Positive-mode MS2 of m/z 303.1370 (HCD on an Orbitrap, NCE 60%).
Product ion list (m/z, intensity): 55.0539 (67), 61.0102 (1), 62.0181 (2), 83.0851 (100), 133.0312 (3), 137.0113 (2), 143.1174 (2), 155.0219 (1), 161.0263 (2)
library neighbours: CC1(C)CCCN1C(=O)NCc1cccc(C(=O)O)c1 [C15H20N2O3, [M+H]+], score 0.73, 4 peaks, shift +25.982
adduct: [M+H]+
candidate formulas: C13H22N2O4S (-1.0 ppm), C13H19F5O2 (-2.6 ppm), C12H20FN4O2P (-3.5 ppm), C19H17F3 (+4.9 ppm); 20 CHNOPSFCl formulas within 5 ppm
formula: C13H22N2O4S
smiles: O=C(CC1CCS(=O)(=O)C1)NNC(=O)C1CCCCC1
name: N'-[2-(1,1-dioxidotetrahydro-3-thienyl)acetyl]cyclohexanecarbohydrazide
